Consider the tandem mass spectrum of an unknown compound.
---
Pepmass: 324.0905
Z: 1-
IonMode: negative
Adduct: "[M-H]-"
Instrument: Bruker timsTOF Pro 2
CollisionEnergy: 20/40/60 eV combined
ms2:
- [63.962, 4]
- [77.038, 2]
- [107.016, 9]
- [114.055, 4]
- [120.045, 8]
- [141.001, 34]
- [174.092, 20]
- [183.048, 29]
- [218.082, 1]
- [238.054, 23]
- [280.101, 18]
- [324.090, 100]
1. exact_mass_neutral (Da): 325.0984
2. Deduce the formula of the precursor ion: C15H18NO5S-
3. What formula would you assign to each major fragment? 238.054 C11H12NO3S-, 183.048 C9H11O2S-, 141.001 C6H5O2S-
4. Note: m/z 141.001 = C6H5O2S-
5. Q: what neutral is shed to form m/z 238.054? C4H6O2
6. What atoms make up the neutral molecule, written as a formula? C15H19NO5S
7. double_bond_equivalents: 7
8. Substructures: carboxylic acid, amide, benzene ring, pyrrolidine
9. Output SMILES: S(=O)(=O)(c1ccccc1C(=O)N1CCC(C(=O)O)C1)C(C)C
